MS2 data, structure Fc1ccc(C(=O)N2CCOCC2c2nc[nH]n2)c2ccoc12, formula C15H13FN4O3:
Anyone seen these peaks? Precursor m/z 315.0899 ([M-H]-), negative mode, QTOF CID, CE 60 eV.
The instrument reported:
80.0254:7.1 [C3H2N3-] / 82.0417:100.0 / 108.0207:39.4 [C4H2N3O-] / 110.0362:21.5 [C4H4N3O-] / 115.0183:16.4 [C8H3O-] / 135.0250:4.1 [C8H4FO-]
CCS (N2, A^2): 168.4
